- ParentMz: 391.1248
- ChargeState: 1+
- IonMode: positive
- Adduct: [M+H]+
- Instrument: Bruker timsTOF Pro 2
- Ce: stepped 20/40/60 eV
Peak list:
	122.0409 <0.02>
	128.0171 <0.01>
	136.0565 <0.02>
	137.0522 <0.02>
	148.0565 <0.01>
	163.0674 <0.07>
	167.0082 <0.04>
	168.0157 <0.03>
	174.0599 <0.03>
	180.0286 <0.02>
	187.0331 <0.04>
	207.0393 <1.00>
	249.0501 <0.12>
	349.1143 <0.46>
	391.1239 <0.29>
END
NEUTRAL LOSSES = C2H2O (ketene) to 349.1143
FORMULA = C18H19FN4O3S
SMILES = CC(=O)N(c1nc(Cn2c(C(C)(C)C)noc2=O)cs1)c1ccccc1F
